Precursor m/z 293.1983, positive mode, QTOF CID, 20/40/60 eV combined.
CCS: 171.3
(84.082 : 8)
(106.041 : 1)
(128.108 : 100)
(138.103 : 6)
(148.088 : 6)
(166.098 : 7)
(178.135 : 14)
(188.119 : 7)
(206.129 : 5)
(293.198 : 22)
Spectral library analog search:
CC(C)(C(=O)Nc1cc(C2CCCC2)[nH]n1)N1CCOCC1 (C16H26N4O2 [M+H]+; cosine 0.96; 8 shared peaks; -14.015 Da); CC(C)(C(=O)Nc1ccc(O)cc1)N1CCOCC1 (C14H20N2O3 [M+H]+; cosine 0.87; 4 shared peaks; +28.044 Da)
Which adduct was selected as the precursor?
[M+H]+
Top-ranked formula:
C15H24N4O2
Contained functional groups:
amide, tertiary amine, morpholine, pyrazole
Structure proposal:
C(C)(C)(C(=O)Nc1cc2n(n1)CCCC2)N1CCOCC1
What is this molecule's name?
2-methyl-2-(morpholin-4-yl)-N-{4H,5H,6H,7H-pyrazolo[1,5-a]pyridin-2-yl}propanamide
